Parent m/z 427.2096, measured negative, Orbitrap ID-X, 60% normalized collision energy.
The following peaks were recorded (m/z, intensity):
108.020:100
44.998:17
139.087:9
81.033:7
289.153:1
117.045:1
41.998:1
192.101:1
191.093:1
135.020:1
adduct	[M+HCOO]-
neutral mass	382.2117
precursor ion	C21H27N6O4-
fragments	139.087 C7H11N2O-, 108.020 C4H2N3O-, 81.033 C3H3N3-
formula	C20H26N6O2
rdbe	11
groups	amide, urea, pyridine, piperidine, pyrrolidine, pyrazole
smiles	O=C(Nc1cnn(Cc2ccncc2)c1)C1CCCN(C(=O)N2CCCC2)C1
